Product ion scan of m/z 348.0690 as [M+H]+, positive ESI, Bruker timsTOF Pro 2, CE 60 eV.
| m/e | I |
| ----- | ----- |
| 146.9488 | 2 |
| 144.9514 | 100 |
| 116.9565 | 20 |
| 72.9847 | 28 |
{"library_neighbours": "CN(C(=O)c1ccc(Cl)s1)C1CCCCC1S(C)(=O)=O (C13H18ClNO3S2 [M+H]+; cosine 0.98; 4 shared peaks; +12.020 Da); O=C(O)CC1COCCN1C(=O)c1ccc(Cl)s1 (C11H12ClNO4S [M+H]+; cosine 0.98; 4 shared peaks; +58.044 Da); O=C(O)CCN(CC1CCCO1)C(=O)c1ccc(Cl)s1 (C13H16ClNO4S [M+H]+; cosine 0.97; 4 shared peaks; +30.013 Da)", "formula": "C15H14ClN5OS", "fragments": "144.9514 C5H2ClOS+; 116.9565 C4H2ClS+", "rdbe": "11", "smiles": "CC(C)n1nnnc1-c1ccccc1NC(=O)c1ccc(Cl)s1"}
